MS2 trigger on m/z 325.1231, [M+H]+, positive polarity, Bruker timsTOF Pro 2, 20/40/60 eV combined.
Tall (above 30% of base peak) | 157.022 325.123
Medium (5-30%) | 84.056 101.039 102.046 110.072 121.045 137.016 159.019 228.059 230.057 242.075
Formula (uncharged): C15H18ClFN4O. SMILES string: Cn1cnnc1C1CN(CCc2c(F)cccc2Cl)CCO1. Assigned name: 4-[2-(2-chloro-6-fluorophenyl)ethyl]-2-(4-methyl-4H-1,2,4-triazol-3-yl)morpholine.
